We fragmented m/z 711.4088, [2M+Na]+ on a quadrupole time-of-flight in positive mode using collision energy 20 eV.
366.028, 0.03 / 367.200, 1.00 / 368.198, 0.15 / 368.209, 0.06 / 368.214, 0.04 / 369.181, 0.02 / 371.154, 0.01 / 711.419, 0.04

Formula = C20H28N2O3
Precursor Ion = C40H56N4NaO6+
Fragments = 367.200 C20H28N2NaO3+
